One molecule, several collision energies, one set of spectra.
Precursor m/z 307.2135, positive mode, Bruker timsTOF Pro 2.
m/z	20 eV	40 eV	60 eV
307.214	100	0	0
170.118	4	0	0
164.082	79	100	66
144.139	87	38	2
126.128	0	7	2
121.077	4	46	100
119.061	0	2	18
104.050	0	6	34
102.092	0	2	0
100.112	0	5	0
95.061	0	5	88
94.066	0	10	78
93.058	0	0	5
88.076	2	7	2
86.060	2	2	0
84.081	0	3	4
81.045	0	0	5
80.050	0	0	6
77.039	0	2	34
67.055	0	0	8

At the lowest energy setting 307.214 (C16H27N4O2+) is the base peak; at the highest, 121.077 (C7H9N2+) is.
Adduct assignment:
[M+H]+
Formula:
C16H26N4O2
Report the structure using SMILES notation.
CC(C)C1CN(C(=O)NC2CCc3[nH]cnc3C2)CCCO1
